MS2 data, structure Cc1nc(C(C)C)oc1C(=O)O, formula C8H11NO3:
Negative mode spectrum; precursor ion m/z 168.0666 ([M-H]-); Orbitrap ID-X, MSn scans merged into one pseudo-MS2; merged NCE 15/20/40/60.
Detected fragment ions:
168.0663 141 C8H10NO3-
124.0765 999 C7H10NO-
109.0532 22 C6H7NO-
96.0817 40 C6H10N-
83.0500 253
82.0661 26 C5H8N-
66.0347 35 C4H4N-
55.0186 425
54.0346 24 C3H4N-
